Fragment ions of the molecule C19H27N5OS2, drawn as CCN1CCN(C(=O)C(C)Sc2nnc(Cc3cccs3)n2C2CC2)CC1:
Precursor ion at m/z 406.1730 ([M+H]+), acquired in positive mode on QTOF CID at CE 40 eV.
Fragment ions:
mz_array = np.array([97.011, 113.107, 140.028, 165.049, 264.063, 266.059, 292.058, 294.055])
intensity_array = np.array([141, 186, 87, 100, 906, 110, 999, 136])
CCS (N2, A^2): 189.5
